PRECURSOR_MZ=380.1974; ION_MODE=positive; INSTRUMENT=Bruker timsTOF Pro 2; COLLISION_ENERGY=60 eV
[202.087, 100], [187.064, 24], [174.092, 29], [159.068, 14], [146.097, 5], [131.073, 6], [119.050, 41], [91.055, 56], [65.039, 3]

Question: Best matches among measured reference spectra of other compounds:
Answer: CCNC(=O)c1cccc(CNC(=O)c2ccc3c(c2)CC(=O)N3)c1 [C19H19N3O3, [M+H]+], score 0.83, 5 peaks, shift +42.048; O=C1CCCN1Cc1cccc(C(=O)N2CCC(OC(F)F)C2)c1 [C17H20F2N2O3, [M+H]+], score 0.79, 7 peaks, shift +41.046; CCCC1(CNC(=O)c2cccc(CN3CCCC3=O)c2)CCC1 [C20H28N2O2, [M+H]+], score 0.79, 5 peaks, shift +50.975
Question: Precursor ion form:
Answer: [M+H]+
Question: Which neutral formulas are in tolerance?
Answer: C22H25N3O3 (+1.4 ppm), C20H27F2N3S (+2.0 ppm), C19H35Cl2NS (+9.0 ppm); 59 CHNOPSFCl formulas within 10 ppm
Question: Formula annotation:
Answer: C22H25N3O3
Question: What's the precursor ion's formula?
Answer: C22H26N3O3+
Question: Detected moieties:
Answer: amide, lactam, benzene ring
Question: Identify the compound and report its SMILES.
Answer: N(Cc1cccc(C(=O)NCC)c1)C(=O)c1ccc2c(c1)C(C)(C)C(=O)N2C
